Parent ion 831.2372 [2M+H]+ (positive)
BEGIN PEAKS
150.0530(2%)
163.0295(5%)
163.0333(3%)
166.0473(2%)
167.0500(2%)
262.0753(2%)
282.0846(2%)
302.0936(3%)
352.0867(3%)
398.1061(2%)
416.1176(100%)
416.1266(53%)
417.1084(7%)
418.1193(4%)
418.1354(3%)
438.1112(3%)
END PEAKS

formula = C18H17F4N3O4
precursor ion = C36H35F8N6O8+
smiles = OCC1(C(=O)N2CCC(c3nc(-c4cccc(F)c4)no3)(C(F)(F)F)C2)COC1
instrument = Bruker timsTOF Pro 2
collision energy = stepped 20/40/60 eV
